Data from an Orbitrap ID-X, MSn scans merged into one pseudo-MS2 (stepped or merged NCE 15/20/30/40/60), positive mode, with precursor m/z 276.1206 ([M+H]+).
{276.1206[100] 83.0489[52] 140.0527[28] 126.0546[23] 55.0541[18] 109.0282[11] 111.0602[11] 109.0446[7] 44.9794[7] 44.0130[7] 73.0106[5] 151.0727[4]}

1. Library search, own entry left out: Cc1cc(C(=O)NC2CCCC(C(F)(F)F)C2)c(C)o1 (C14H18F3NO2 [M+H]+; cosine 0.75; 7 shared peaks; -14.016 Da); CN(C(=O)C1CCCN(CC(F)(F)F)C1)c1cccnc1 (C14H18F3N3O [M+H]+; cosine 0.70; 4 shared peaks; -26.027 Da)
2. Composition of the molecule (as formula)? C13H16F3NO2
3. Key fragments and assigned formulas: 126.0546 C6H8NO2+, 111.0602 C7H8F+, 109.0282 C6H5O2+, 83.0489 C5H7O+, 55.0541 C4H7+
4. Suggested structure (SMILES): Cc1cc(C(=O)NC2CCC(C(F)(F)F)CC2)co1
